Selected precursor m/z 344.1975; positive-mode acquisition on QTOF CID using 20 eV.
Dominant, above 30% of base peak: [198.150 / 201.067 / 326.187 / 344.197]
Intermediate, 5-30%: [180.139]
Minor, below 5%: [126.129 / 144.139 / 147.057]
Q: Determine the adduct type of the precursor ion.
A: [M+H]+
Q: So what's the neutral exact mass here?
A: 343.1896
Q: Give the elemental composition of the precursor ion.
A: C19H26N3O3+
Q: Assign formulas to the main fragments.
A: 326.187 C19H24N3O2+, 201.067 C11H9N2O2+, 198.150 C11H20NO2+
Q: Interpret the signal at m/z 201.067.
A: C11H9N2O2+
Q: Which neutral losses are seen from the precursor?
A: H2O (water) to 326.187
Q: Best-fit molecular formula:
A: C19H25N3O3
Q: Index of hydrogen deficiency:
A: 9
Q: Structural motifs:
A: amide, alcohol, benzene ring, piperidine, pyrimidine
Q: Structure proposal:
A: CC(C)C1(O)CCN(C(=O)CCn2cnc3ccccc3c2=O)CC1
